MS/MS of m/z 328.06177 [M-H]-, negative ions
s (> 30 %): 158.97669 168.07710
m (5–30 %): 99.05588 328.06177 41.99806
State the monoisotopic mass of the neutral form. 329.0698. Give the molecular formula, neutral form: C14H17Cl2N3O2. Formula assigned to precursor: C14H16Cl2N3O2-. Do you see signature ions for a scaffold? 41.99806 = cyanate. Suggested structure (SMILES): CC(Cc1ccc(Cl)cc1Cl)NC(=O)N1CCNC(=O)C1. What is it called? N-[1-(2,4-dichlorophenyl)propan-2-yl]-3-oxopiperazine-1-carboxamide. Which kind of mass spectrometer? Orbitrap ID-X. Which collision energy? stepped or merged NCE 15/20/60.
